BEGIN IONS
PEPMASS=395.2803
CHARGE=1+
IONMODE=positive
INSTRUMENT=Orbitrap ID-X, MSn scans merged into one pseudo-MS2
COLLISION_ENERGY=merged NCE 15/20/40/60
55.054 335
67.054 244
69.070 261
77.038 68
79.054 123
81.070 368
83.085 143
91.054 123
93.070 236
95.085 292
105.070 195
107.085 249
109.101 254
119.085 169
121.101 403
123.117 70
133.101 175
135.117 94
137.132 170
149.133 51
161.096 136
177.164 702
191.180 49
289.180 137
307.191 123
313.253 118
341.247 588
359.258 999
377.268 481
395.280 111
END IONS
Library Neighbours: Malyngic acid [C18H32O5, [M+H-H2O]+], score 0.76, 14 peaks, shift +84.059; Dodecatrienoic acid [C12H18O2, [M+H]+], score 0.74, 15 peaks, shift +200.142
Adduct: [M+H-H2O]+
Neutral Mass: 412.2825
Candidate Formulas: C20H41FO7 (-0.1 ppm), C14H34F2N10O2 (+0.4 ppm), C16H38ClFN8O (-1.3 ppm), C23H40O6 (+2.7 ppm), C17H41FN6S2 (+4.3 ppm); 20 CHNOPSFCl formulas within 5 ppm
Formula: C23H40O6
Fragments: 359.258 C23H35O3+, 341.247 C23H33O2+, 177.164 C13H21+
Groups: carboxylic acid; alcohol
Smiles: CC(=CC(C)CC(CO)CC(C)CC(C)C(C)O)C=C(CC(C)C(=O)O)C(=O)O
Name: (2Z)-2-[(E)-11-hydroxy-6-(hydroxymethyl)-2,4,8,10-tetramethyldodec-2-enylidene]-4-methylpentanedioic acid
